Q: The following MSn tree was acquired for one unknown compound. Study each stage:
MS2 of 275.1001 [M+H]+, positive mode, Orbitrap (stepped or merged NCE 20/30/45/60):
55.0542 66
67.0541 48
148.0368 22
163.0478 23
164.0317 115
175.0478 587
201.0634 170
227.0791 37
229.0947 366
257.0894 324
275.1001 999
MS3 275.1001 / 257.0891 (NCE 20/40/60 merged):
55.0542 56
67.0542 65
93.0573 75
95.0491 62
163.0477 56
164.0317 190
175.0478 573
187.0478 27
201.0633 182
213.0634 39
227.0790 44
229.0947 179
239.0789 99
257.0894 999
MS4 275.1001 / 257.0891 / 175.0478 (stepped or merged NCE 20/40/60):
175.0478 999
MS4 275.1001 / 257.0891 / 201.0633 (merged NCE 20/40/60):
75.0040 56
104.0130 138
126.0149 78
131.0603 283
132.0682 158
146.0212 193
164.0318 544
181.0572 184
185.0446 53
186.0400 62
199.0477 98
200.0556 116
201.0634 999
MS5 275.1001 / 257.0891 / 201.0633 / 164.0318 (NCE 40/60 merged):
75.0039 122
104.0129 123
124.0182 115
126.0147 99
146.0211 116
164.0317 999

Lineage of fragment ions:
C12H14F3N2O2+, minus H2O gives C12H12F3N2O+, minus C5H6O gives C7H6F3N2+
C12H14F3N2O2+, minus H2O gives C12H12F3N2O+, minus C3H4O gives C9H8F3N2+, minus FH4N gives C9H4F2N+
1. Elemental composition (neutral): C12H13F3N2O2
2. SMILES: O=C(O)C1CCN(c2ccc(C(F)(F)F)cn2)CC1
